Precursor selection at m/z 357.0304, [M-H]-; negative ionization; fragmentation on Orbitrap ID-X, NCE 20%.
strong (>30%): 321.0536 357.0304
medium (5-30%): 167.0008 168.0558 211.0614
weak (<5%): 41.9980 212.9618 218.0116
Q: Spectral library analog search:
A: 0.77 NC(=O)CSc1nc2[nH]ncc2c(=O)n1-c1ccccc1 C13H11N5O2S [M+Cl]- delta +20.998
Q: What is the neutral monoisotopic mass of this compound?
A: 358.0388
Q: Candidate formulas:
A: C9H15ClF4N2O4S (-0.1 ppm), C13H12F2N4O2S2 (+2.0 ppm), C17H12Cl2N4O (-3.2 ppm); 82 CHNOPSFCl formulas within 5 ppm
Q: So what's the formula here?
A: C17H12Cl2N4O
Q: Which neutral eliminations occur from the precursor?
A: ClH (hydrogen chloride) to 321.0536
Q: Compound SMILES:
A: O=C(NN=Cc1cn[nH]c1-c1ccccc1)c1ccc(Cl)cc1Cl
